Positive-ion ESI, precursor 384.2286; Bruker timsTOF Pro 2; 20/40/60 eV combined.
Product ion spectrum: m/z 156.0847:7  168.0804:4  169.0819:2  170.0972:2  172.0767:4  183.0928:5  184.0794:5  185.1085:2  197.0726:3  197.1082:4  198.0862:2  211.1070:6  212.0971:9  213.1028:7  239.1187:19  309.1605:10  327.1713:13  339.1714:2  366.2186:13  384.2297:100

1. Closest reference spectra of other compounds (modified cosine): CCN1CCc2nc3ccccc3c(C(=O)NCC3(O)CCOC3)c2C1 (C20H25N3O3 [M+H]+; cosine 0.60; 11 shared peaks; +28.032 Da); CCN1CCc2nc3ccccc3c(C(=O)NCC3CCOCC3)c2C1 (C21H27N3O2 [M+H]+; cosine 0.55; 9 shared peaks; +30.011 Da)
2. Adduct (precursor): [M+H]+
3. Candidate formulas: C22H29N3O3 (+1.1 ppm), C17H32F3N3OS (-1.3 ppm), C19H36ClF2NS (-3.1 ppm), C17H29F4N3O2 (+4.5 ppm), C17H35F2N3S2 (-7.1 ppm); 47 CHNOPSFCl formulas within 10 ppm
4. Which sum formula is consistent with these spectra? C22H29N3O3
5. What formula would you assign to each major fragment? 366.2186 C22H28N3O2+, 327.1713 C19H23N2O3+, 239.1187 C15H15N2O+
6. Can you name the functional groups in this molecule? amide; alcohol; tertiary amine; benzene ring; pyridine
7. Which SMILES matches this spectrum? CCN1CCc2nc3ccccc3c(C(=O)N(C)CC3(O)CCOCC3)c2C1
